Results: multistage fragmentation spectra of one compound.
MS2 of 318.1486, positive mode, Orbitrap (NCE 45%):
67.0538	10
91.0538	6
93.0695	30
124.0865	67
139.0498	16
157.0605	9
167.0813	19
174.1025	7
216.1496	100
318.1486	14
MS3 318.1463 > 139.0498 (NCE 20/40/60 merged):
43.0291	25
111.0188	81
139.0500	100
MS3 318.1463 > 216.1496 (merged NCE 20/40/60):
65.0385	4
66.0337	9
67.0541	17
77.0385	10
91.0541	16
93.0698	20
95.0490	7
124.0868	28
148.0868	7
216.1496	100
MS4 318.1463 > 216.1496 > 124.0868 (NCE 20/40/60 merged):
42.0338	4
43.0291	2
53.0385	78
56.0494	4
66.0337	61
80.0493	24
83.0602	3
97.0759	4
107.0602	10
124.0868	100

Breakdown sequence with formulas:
C16H21ClN5+ -(C3H3ClN2)-> C13H18N3+ -(C7H8)-> C6H10N3+
Q: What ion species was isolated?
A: [M+H]+
Q: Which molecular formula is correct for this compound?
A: C16H20ClN5
Q: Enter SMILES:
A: Cc1ncnc(N2C3CCC2CC(n2cc(Cl)cn2)C3)c1C
